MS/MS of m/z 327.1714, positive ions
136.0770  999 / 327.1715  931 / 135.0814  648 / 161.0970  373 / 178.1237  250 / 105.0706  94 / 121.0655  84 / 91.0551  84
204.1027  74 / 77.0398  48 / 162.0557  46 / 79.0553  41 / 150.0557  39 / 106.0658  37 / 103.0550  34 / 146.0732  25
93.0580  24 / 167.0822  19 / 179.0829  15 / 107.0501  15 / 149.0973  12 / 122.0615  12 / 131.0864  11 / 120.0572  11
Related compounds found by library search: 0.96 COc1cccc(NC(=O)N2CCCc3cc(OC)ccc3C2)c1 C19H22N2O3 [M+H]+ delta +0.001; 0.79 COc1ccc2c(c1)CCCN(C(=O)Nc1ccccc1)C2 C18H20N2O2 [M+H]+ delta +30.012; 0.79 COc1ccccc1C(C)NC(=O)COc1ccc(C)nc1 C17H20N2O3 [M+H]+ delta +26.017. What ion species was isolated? [M+NH4]+. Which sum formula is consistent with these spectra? C19H19NO3. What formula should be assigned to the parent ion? C19H23N2O3+. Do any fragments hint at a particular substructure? 91.0551 = benzyl/tropylium; 77.0398 = phenyl. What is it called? rac-2-{3-[(1R,2R)-2-(2-methylphenyl)cyclopropaneamido]phenyl}acetic acid. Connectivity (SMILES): Cc1ccccc1C1CC1C(=O)Nc1cccc(CC(=O)O)c1. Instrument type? Bruker timsTOF Pro 2. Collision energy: stepped 20/40/60 eV. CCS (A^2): 179.1.
